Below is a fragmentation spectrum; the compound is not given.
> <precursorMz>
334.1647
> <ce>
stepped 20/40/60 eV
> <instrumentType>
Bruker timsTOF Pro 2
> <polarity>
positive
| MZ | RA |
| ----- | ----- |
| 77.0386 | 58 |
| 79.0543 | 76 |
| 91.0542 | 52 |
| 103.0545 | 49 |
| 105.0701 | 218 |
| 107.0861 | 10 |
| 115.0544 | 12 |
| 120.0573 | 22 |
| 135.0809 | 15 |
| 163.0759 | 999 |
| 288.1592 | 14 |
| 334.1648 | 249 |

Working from [M+H]+: M = 334.1647 - 1.0073 = 333.1574 Da.
Elemental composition C18H23NO5 (-0.6 ppm, RDBE 8), picked from 37 formulas within 10 ppm.
Explained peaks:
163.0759 C10H11O2+, loss of C8H13NO3
105.0701 C8H9+, loss of C10H15NO5
103.0545 C8H7+, loss of C10H17NO5
91.0542 C7H7+, loss of C11H17NO5
79.0543 C6H7+, loss of C12H17NO5
77.0386 C6H5+, loss of C12H19NO5; phenyl
Fragment-to-structure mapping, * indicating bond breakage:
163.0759 *C(=O)c1cc(C)c(OC)c(C)c1
105.0701 *c1cc(C)c(*)c(C)c1
103.0545 *c1cc(C)c(*)c(C)c1
The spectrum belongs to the C18H23NO5 compound C1CC2(C(=O)O)CN(C(=O)c3cc(C)c(OC)c(C)c3)CC2CO1.
